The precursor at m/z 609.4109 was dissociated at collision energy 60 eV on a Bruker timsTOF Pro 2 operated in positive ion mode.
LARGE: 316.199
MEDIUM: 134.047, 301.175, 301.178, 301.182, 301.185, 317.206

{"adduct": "[2M+Na]+", "neutral_mass": "293.2103", "formula": "C16H27N3O2"}
